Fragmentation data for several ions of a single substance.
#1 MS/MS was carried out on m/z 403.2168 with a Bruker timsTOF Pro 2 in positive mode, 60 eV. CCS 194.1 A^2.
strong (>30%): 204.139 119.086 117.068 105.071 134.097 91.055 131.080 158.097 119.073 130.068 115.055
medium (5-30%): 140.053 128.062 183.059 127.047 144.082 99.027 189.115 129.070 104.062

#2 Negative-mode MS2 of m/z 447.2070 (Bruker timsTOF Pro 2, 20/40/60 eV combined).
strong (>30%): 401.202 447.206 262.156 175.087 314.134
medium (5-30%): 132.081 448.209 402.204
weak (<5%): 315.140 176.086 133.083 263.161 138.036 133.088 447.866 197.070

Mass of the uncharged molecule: 402.2095 from 403.2168 as [M+H]+, 402.2088 from 447.2070 as [M+HCOO]-.
formula: C21H30N4O2S
fragments: from the [M+H]+ precursor, 204.139 C13H18NO+, 134.097 C9H12N+, 119.086 C9H11+, 117.068 C9H9+, 105.071 C8H9+
smiles: C(CNC(=O)NC(CN1CCOCC1)c1ccc(C)cc1)c1sc(C)nc1C
name: 3-[2-(2,4-dimethyl-1,3-thiazol-5-yl)ethyl]-1-[1-(4-methylphenyl)-2-(morpholin-4-yl)ethyl]urea
